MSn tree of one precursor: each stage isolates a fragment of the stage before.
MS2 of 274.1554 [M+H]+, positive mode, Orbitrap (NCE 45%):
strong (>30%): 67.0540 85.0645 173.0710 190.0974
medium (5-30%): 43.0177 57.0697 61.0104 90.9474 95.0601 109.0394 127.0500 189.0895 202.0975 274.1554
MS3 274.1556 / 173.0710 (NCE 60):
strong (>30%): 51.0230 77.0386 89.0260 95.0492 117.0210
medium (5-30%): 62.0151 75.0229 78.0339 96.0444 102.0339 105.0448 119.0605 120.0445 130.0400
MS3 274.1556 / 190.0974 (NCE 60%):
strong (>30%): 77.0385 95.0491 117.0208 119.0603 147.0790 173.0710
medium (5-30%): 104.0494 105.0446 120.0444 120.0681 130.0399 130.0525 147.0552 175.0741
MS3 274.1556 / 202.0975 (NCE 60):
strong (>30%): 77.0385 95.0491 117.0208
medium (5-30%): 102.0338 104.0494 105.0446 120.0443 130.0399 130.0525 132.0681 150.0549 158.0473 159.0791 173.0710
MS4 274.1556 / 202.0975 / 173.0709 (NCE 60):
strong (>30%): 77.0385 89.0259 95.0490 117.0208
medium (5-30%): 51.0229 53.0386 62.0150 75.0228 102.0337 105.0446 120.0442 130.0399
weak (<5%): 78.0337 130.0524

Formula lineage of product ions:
C15H20N3O2+, minus C5H11NO gives C10H9N2O+
C15H20N3O2+, minus C5H8O gives C10H12N3O+
C15H20N3O2+, minus C4H8O gives C11H12N3O+, minus CH3N gives C10H9N2O+
Formula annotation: C15H19N3O2. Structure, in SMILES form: COc1ccc2nc(NCC3CCCO3)c(C)nc2c1.
